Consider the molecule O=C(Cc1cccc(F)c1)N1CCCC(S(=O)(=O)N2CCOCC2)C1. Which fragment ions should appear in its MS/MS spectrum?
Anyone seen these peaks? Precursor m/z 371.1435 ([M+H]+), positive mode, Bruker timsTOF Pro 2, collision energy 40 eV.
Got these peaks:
* m=84.081 i=1000
* m=109.045 i=199
* m=220.114 i=160
Ion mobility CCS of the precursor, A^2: 181.7
